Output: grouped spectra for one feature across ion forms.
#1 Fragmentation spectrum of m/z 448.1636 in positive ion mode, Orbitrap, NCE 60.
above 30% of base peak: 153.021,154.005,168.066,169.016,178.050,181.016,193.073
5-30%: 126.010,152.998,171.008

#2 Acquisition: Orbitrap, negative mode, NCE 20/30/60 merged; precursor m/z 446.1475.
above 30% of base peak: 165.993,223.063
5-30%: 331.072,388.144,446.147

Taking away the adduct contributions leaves 447.1563 from 448.1636 as [M+H]+; 447.1548 from 446.1475 as [M-H]-.
1. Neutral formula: C22H26ClN3O5
2. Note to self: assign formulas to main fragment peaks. from the [M-H]- precursor, 388.144 C20H23ClN3O3-, 223.063 C11H12ClN2O-
3. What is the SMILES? COc1cc(NC(=O)Cn2c3ccc(Cl)cc3c(=O)n2C(C)(C)C)cc(OC)c1OC
